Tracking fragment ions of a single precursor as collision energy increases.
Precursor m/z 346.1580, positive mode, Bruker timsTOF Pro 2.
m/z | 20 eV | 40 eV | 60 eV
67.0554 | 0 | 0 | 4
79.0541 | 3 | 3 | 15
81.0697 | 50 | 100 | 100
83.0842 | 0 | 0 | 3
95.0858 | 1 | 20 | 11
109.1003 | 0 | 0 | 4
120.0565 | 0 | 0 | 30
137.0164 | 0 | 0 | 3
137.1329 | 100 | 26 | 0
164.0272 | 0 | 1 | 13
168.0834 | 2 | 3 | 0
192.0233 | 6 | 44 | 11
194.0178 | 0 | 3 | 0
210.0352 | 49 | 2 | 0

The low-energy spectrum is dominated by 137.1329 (C10H17+), the high-energy spectrum by 81.0697 (C6H9+).
ADDUCT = [M+H]+
FRAGMENTS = 192.0233 C8H6N3OS+, 137.1329 C10H17+, 95.0858 C7H11+, 81.0697 C6H9+, 79.0541 C6H7+
FORMULA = C18H23N3O2S
SMILES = Cn1cc(-c2nc(C(=O)OC3CC4CCC3(C)C4(C)C)cs2)cn1
